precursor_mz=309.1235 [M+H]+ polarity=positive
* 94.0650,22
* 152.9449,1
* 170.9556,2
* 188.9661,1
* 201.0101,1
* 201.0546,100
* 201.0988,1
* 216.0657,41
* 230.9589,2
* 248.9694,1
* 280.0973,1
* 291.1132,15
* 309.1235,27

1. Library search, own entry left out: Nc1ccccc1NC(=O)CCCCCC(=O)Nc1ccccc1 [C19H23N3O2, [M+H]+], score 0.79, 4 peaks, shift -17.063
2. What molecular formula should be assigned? C18H16N2O3
3. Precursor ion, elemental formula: C18H17N2O3+
4. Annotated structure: O=C(O)c1cccc(-c2ccc(CNCc3cccnc3)o2)c1
5. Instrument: Orbitrap ID-X
6. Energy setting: NCE 20%
